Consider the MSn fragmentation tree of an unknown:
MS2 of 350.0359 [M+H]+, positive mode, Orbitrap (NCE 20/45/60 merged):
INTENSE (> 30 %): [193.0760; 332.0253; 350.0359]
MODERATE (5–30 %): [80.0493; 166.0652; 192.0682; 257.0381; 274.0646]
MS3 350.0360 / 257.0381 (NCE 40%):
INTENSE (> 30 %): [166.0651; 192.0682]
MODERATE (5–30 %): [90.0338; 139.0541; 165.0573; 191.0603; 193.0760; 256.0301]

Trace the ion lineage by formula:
C15H13ClN3O3S+, minus C2H4ClNO gives C13H9N2O2S+
What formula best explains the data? C15H12ClN3O3S. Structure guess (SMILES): O=C(CCl)Nc1cccc(NC2=NS(=O)(=O)c3ccccc32)c1.
